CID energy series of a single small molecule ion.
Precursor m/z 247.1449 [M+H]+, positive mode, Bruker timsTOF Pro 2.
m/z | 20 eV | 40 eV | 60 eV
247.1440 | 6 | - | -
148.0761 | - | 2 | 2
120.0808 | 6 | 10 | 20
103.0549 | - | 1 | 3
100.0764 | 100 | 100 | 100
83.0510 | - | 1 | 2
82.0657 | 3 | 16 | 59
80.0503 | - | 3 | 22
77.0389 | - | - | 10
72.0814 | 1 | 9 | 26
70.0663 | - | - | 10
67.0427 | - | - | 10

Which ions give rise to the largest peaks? 120.0808 C8H10N+, 100.0764 C5H10NO+, 82.0657 C5H8N+, 80.0503 C5H6N+, 72.0814 C4H10N+, 70.0663 C4H8N+, 67.0427 C4H5N+. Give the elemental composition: C14H18N2O2. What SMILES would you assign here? CC1OCCNC1C(=O)N1CCc2ccccc21.
